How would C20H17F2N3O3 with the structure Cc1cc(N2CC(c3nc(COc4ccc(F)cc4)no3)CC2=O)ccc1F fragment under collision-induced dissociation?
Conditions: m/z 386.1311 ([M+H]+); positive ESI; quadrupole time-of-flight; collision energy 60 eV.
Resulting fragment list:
ProductMz:
75.0243, 77.0400, 95.0302, 97.0459, 109.0456, 110.0530, 122.0411, 125.0643, 136.0566, 138.0723, 148.0565, 149.0638, 150.0363, 164.0875, 167.0623, 192.0824
height:
12, 9, 80, 21, 49, 21, 12, 12, 28, 100, 14, 21, 20, 14, 18, 21
ann:
-, -, -, -, -, -, -, -, -, -, -, C9H8FN+, -, C10H11FN+, -, C11H11FNO+
CCS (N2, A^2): 185.5
